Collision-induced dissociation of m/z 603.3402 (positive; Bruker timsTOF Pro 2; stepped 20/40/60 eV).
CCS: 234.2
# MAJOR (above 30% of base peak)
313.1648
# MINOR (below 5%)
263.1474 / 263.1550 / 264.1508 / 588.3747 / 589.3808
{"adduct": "[2M+Na]+", "formula": "C15H22N4O2", "smiles": "n1c(N2CCC3OCCN(C(C)=O)C3C2)ncc(C)c1C"}
